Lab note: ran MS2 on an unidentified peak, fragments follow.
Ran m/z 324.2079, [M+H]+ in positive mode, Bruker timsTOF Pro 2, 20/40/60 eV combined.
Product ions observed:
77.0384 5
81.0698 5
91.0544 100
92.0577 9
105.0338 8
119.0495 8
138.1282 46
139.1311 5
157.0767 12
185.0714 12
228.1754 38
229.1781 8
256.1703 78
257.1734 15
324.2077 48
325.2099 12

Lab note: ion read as [M+H]+, so M = 324.2079 - 1.0073 = 323.2006 Da.
Neutral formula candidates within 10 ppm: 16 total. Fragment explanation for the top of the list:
C17H26FN3O2 -0.9 ppm, 58%
C18H30NO2P -2.5 ppm, 57%
C20H25N3O +2.7 ppm, 85%
C13H22FN9 +7.4 ppm, 57%
Assigned: C20H25N3O; ppm error +2.7; rings + double bonds 10.
Identify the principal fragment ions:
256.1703 C17H22NO+, loss of C3H4N2
228.1754 C16H22N+, loss of C4H4N2O
185.0714 C11H9N2O+, loss of C9H17N
157.0767 C10H9N2+, loss of C10H17NO
138.1282 C9H16N+, loss of C11H10N2O
119.0495 C8H7O+, loss of C12H19N3
91.0544 C7H7+, loss of C13H19N3O; benzyl/tropylium
Which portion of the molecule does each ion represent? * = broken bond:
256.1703 *Cc1ccc(C(=O)N2CCCC3CCCCC32)cc1
185.0714 *C(=O)c1ccc(Cn2cccn2)cc1
157.0767 *c1ccc(Cn2cccn2)cc1
138.1282 *N1CCCC2CCCCC21
Top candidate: 1-{4-[(1H-pyrazol-1-yl)methyl]benzoyl}-decahydroquinoline, C20H25N3O, SMILES O=C(c1ccc(Cn2cccn2)cc1)N1CCCC2CCCCC21
